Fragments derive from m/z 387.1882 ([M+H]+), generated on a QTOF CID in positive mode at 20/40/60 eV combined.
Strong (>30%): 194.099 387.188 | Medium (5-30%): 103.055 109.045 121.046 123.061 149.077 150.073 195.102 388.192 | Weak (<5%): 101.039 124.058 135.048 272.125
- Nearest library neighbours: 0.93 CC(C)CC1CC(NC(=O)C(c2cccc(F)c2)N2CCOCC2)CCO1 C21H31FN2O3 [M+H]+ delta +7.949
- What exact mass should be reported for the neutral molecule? 386.1806
- Predicted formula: C22H24F2N2O2
- Determine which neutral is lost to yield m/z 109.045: C15H19FN2O2
- Key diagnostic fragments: 109.045 = fluorobenzyl
- Proposed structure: Fc1ccc(C2(CNC(=O)C(c3ccccc3F)N3CCOCC3)CC2)cc1
- Compound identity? 2-(2-fluorophenyl)-N-{[1-(4-fluorophenyl)cyclopropyl]methyl}-2-(morpholin-4-yl)acetamide
